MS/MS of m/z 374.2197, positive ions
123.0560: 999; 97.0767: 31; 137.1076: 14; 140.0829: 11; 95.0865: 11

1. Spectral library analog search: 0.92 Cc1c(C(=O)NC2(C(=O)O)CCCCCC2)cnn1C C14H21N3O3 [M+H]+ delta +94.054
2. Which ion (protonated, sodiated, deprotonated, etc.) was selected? [M+H]+
3. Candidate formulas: C13H33Cl2N7O (+0.2 ppm), C16H34ClF2N3S (-1.6 ppm), C10H29FN9O3P (+2.5 ppm), C19H27N5O3 (+2.8 ppm), C15H32FNO8 (+3.3 ppm); 43 CHNOPSFCl formulas within 10 ppm
4. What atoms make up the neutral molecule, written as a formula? C19H27N5O3
5. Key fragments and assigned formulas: 123.0560 C6H7N2O+; 97.0767 C5H9N2+
6. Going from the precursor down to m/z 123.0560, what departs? C13H21N3O2
7. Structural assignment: Cc1c(C(=O)NC2(c3noc(C4CCOC4)n3)CCCCCC2)cnn1C
8. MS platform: Bruker timsTOF Pro 2
9. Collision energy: 60 eV
10. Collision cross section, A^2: 191.5
